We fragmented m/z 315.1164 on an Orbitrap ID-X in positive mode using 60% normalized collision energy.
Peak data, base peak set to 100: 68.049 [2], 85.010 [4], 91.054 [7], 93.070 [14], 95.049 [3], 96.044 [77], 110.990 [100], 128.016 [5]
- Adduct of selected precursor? [M+H]+
- Can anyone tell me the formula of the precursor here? C17H19N2O2S+
- For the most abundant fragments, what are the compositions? 128.016 C5H6NOS+; 110.990 C5H3OS+; 96.044 C5H6NO+; 93.070 C7H9+; 91.054 C7H7+
- Which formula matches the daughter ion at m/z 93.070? C7H9+
- Proposed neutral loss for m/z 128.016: C12H13NO
- Give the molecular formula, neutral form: C17H18N2O2S
- Structure, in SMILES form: O=C(c1ccsc1)N1C2CCC1CC(Oc1cccnc1)C2
